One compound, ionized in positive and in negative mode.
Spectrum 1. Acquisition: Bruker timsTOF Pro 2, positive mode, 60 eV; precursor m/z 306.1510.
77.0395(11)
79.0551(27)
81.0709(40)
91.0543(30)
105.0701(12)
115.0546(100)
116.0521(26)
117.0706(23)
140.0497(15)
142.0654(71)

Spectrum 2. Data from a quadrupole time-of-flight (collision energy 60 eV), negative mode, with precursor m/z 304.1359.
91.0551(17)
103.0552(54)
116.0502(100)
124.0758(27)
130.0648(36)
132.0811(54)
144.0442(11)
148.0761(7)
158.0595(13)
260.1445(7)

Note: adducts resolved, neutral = 305.1437 from 306.1510 as [M+H]+; 305.1432 from 304.1359 as [M-H]-.
- So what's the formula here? C17H20FNO3
- Label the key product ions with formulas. from the [M-H]- precursor, 132.0811 C9H10N-; 130.0648 C9H8N-; 124.0758 C7H10NO-; 116.0502 C8H6N-; 103.0552 C8H7-
- Annotation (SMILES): C1CC(F)CC(C(=O)N2CCc3ccc(C(=O)O)cc3C2)C1
